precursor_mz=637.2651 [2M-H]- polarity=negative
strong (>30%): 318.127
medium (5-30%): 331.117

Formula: C16H21N3O2S
Instrument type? Bruker timsTOF Pro 2
Which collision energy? 20 eV
CCS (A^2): 255.6
